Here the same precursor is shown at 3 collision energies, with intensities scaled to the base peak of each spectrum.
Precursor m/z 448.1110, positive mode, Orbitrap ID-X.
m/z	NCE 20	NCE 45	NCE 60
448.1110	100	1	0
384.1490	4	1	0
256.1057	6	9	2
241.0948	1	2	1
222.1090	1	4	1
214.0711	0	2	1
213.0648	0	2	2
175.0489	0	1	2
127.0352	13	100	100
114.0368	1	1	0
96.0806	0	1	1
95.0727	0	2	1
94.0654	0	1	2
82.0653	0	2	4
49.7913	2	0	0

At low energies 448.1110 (C19H19F5N3O2S+) dominates the spectrum; 127.0352 (C7H5F2+) does so at high energies.
Question: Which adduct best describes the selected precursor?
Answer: [M+H]+
Question: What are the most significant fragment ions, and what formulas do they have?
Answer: 127.0352 C7H5F2+
Question: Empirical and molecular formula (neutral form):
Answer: C19H18F5N3O2S
Question: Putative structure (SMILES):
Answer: O=S(=O)(Cc1cc(F)ccc1F)N1CCC2CN(c3ccc(C(F)(F)F)cn3)CC21
